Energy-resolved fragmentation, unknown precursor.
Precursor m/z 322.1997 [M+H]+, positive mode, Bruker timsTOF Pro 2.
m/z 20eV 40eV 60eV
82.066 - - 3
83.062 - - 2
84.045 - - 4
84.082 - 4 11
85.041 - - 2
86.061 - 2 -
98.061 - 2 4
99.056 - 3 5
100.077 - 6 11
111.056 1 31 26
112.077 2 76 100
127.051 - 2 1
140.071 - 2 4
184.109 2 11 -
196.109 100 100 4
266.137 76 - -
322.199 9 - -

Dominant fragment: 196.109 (C9H14N3O2+) at low energy, 112.077 (C6H10NO+) at high energy.
{"fragments": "266.137 C10H16N7O2+, 196.109 C9H14N3O2+, 184.109 C8H14N3O2+, 112.077 C6H10NO+, 111.056 C5H7N2O+, 100.077 C5H10NO+, 84.082 C5H10N+", "formula": "C14H23N7O2", "smiles": "Cc1nnc(C2CN(Cc3nnnn3C(C)(C)C)CC(C)O2)o1"}
